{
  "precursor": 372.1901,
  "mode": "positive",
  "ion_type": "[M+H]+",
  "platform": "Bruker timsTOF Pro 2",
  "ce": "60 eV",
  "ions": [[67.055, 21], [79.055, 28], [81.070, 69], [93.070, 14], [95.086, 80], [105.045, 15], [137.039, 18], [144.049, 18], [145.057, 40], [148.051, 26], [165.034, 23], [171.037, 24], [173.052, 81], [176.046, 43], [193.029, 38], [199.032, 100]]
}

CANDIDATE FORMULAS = C13H30FN5O2S2 (+0.9 ppm), C15H25F4N3O3 (-1.0 ppm), C18H24F3N3O2 (+2.1 ppm); 62 CHNOPSFCl formulas within 10 ppm
FORMULA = C18H24F3N3O2
FRAGMENTS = 199.032 C8H5F2N2O2+; 173.052 C7H7F2N2O+; 95.086 C7H11+
SMILES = COc1ccc(NC(=O)N2CCCC2C2CCCCC2)c(C(F)(F)F)n1
